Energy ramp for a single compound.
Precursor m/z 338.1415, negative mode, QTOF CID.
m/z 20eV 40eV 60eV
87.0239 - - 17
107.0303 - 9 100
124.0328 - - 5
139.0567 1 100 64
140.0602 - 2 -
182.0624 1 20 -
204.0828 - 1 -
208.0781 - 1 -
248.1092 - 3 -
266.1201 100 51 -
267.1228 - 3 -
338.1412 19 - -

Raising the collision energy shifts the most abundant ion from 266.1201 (C14H17FNO3-) to 107.0303 (C7H4F-).
Q: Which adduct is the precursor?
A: [M-H]-
Q: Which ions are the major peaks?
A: 266.1201 C14H17FNO3-; 182.0624 C9H9FNO2-; 139.0567 C8H8FO-; 107.0303 C7H4F-; 87.0239 C7H3-
Q: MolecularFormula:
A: C17H22FNO5
Q: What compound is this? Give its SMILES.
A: COCc1cc(C(=O)N(CCC(=O)O)CC2CCCO2)ccc1F
Q: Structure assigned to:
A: 3-{1-[4-fluoro-3-(methoxymethyl)phenyl]-N-[(oxolan-2-yl)methyl]formamido}propanoic acid
